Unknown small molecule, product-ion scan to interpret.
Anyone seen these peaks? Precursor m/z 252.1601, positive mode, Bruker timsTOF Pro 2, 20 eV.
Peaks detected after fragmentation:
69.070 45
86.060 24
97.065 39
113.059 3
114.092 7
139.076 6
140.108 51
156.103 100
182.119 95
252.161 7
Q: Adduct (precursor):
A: [M+H]+
Q: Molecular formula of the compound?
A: C14H21NO3
Q: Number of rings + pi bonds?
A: 5
Q: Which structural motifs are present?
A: ester; amide; alkyne
Q: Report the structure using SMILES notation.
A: C#CCCOC(=O)CC(C)NC(=O)C1CCCC1
